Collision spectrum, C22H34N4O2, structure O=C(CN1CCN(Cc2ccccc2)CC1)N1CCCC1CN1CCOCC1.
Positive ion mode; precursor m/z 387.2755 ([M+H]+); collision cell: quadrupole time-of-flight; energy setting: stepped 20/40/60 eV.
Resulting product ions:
(387.2761,100) C22H35N4O2+,
(211.1440,48) C11H19N2O2+,
(189.1389,80) C12H17N2+,
(173.1073,6) C11H13N2+,
(146.0964,14) C10H12N+,
(105.0698,2) C8H9+,
(100.0759,4) C5H10NO+,
(98.0838,7) C5H10N2+,
(97.0760,3) C5H9N2+,
(91.0545,47) C7H7+,
(84.0813,3) C5H10N+,
(70.0651,9) C4H8N+
